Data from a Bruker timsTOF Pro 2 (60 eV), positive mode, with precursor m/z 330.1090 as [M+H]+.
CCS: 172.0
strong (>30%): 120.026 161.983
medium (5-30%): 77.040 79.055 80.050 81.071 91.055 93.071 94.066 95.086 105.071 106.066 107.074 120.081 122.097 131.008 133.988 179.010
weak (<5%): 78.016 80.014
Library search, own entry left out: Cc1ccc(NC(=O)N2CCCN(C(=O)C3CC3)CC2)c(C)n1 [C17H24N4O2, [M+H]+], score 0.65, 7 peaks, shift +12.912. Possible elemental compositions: C8H17ClFN7O4 (+0.8 ppm), C14H17F2N3O2S (+2.3 ppm), C11H16ClN7O3 (+4.3 ppm), C8H18Cl2FN9 (-8.8 ppm), C9H20N3O8P (+8.9 ppm); 61 CHNOPSFCl formulas within 10 ppm. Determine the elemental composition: C14H17F2N3O2S. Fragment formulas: 179.010 C5H5F2N2OS+; 161.983 C5H2F2NOS+; 131.008 C4H4FN2S+; 120.081 C8H10N+; 95.086 C7H11+; 81.071 C6H9+. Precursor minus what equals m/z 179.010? C9H13NO. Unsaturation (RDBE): 7. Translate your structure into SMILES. N#CC1(CCCSc2nc(O)cc(C(F)F)n2)CCOCC1.
